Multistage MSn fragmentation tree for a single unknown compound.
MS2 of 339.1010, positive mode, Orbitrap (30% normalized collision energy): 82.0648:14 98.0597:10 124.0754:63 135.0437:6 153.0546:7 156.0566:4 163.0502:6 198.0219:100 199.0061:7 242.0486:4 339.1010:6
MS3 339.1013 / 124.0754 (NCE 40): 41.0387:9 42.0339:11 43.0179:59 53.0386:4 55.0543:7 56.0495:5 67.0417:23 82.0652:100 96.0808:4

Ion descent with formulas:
C15H19N2O5S+, minus C8H9NO4S gives C7H10NO+
1. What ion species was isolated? [M+H]+
2. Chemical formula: C15H18N2O5S
3. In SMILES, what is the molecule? C(C)(NS(=O)(=O)c1ccc(C(=O)O)cc1C)c1c(C)noc1C
